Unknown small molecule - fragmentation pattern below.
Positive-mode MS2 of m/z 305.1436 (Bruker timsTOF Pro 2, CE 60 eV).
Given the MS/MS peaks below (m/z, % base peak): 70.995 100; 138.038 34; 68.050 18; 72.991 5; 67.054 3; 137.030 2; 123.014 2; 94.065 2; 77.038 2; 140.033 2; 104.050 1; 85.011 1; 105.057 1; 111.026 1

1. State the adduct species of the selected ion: [M+H]+
2. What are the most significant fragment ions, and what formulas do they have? 138.038 C7H8NS+; 67.054 C5H7+
3. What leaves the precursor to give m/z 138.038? C8H13N3O
4. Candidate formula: C15H20N4OS
5. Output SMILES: c1(CC2CCCC2)nnc(NCc2csc(C3CC3)n2)o1
